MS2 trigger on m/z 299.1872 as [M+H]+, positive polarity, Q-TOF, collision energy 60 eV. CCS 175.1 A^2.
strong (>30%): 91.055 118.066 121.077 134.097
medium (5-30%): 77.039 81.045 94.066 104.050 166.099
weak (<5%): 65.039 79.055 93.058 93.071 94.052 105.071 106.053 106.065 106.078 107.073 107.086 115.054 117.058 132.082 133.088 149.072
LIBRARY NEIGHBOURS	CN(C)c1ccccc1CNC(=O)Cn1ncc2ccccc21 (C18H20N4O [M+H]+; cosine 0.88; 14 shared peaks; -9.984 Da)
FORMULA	C17H22N4O
DIAGNOSTIC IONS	91.055 = benzyl/tropylium; 77.039 = phenyl
SMILES	CN(C)c1ccccc1CNC(=O)C1CCn2cncc2C1
